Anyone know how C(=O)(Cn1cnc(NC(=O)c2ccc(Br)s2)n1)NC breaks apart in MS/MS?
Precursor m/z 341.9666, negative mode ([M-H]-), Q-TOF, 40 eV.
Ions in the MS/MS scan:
MZ <- c(160.9062, 78.9211, 109.0168, 228.9066, 80.9810, 180.0493)
abundance <- c(1.00, 0.44, 0.14, 0.13, 0.11, 0.04)
ann <- c("C4H2BrS-", NA, "C3HN4O-", NA, "C4HS-", NA)
CCS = 168.2
